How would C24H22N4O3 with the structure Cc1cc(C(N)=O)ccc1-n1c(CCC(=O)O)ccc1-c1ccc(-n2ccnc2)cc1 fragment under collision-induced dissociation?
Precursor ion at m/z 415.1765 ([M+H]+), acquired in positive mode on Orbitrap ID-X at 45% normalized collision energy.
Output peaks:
mz: 119.0855 | intensity: 364; mz: 144.0682 | intensity: 134 | id: C9H8N2+; mz: 181.0764 | intensity: 37 | id: C12H9N2+; mz: 195.0918 | intensity: 160 | id: C13H11N2+; mz: 296.1187 | intensity: 37 | id: C20H14N3+; mz: 297.1269 | intensity: 76; mz: 310.1342 | intensity: 188 | id: C21H16N3+; mz: 311.1422 | intensity: 999; mz: 312.1498 | intensity: 486 | id: C21H18N3+; mz: 341.1397 | intensity: 127 | id: C21H17N4O+;
mz: 343.1324 | intensity: 51; mz: 355.1553 | intensity: 559 | id: C22H19N4O+; mz: 356.1395 | intensity: 44 | id: C22H18N3O2+; mz: 370.1552 | intensity: 701 | id: C23H20N3O2+; mz: 398.1506 | intensity: 52 | id: C24H20N3O3+; mz: 415.1768 | intensity: 182 | id: C24H23N4O3+
